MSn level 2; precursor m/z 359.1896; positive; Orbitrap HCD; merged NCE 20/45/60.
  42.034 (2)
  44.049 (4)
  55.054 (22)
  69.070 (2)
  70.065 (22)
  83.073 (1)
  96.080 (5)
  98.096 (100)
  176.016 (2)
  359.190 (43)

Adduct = [M+H]+
Formula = C19H26N4OS
Fragments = 98.096 C6H12N+; 96.080 C6H10N+; 70.065 C4H8N+; 55.054 C4H7+; 44.049 C2H6N+
Smiles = n1c(C)sc2cc(C(=O)NC3CCN(C4CCN(C)CC4)C3)ccc12
